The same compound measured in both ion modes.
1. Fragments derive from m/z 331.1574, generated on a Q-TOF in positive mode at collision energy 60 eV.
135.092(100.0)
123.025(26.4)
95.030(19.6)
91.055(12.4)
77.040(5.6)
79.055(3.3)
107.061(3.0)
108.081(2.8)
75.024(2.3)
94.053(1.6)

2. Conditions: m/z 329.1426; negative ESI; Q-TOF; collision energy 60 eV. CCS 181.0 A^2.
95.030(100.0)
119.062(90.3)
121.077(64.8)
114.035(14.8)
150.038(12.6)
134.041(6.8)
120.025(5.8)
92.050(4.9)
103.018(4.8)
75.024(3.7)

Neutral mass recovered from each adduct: 330.1501 from 331.1574 as [M+H]+, 330.1499 from 329.1426 as [M-H]-.
FORMULA	C17H19FN4O2
FRAGMENTS	from the [M-H]- precursor, 150.038 C8H5FNO-; 121.077 C7H9N2-; 119.062 C7H7N2-; 114.035 C8H4N-; 95.030 C6H4F-
SMILES	O=C(CNC(=O)c1ccc(F)cc1)NCc1cc2n(n1)CCCC2
NAME	2-[(4-fluorophenyl)formamido]-N-({4H,5H,6H,7H-pyrazolo[1,5-a]pyridin-2-yl}methyl)acetamide
